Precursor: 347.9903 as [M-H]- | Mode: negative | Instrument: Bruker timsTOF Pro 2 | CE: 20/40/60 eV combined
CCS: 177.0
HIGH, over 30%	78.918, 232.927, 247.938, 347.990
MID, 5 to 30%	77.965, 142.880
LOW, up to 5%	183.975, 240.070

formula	C12H16BrNO4S
fragments	247.938 C7H7BrNO2S-, 232.927 C7H6BrO2S-, 78.918 Br-
smiles	Cc1ccc(Br)c(S(=O)(=O)NC(C(=O)O)C(C)C)c1
name	(2S)-2-(2-bromo-5-methylbenzenesulfonamido)-3-methylbutanoic acid
